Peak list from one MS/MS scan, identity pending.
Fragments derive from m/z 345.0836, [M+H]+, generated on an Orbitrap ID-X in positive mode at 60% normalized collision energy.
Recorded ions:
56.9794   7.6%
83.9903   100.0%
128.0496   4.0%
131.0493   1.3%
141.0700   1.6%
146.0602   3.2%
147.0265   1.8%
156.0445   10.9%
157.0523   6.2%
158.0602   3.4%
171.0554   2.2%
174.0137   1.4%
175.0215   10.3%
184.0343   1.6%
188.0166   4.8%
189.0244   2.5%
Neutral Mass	344.0766
Formula	C16H16N4OS2
Rdbe	11
Smiles	C(C)(C)SCc1nnc2sc(-c3oc4ccccc4c3C)nn12
